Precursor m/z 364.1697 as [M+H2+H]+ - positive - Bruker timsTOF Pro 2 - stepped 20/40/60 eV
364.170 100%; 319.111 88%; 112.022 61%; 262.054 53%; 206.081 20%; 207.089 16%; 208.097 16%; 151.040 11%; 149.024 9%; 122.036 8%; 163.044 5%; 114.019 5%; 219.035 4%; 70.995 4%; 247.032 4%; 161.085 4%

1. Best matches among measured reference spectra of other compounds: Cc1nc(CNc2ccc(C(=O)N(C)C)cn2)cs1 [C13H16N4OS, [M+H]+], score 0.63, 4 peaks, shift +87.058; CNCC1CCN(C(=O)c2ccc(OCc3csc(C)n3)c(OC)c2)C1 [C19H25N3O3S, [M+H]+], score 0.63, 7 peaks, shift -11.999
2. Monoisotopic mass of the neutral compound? 361.1460
3. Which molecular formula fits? C18H23N3O3S
4. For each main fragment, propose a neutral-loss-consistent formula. 319.111 C16H19N2O3S+, 262.054 C13H12NO3S+, 207.089 C11H13NO3+, 206.081 C11H12NO3+, 112.022 C5H6NS+
5. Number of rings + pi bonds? 9
6. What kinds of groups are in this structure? amide; methoxy; primary amine; benzene ring; pyrrolidine; thiazole
7. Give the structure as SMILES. COc1cc(C(=O)N2CCCC2CN)ccc1OCc1csc(C)n1
8. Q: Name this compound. 1-(1-{3-methoxy-4-[(2-methyl-1,3-thiazol-4-yl)methoxy]benzoyl}pyrrolidin-2-yl)methanamine
